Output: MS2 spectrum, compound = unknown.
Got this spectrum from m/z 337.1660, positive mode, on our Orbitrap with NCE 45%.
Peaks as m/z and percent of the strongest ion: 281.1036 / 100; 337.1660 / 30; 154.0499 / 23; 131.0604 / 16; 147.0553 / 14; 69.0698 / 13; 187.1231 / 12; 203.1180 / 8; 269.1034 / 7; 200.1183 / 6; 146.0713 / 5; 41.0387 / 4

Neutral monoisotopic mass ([M+H]+): 337.1660 - 1.0073 = 336.1587 Da
Got 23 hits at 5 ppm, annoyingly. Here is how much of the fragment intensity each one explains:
C19H20N4O2 +0.3 ppm, 89%
C9H18F2N10O2 +1.5 ppm, 72%
C12H20N10S -1.7 ppm, 75%
Assigning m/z 147.0553 as C8H7N2O+ works for C19H20N4O2; the same peak has no subformula in C12H20N10S.
Fragment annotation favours C19H20N4O2, with a +0.3 ppm error and RDBE of 12.
So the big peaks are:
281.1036 C15H13N4O2+, loss of C4H8
269.1034 C14H13N4O2+, loss of C5H8
200.1183 C12H14N3+, loss of C7H7NO2
147.0553 C8H7N2O+, loss of C11H14N2O
146.0713 C8H8N3+, loss of C11H13NO2
69.0698 C5H9+, loss of C14H12N4O2
41.0387 C3H5+, loss of C16H16N4O2
Substructure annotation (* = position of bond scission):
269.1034 *N(*)c1ccc(-c2noc(-c3cc(C4CC4)on3)n2)cc1
147.0553 *c1ccc(-c2noc(*)n2)cc1
69.0698 *CCCCC*
With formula C19H20N4O2, the structure that explains the spectrum is c1cc(N2CCCCC2)ccc1-c1noc(-c2cc(C3CC3)on2)n1.
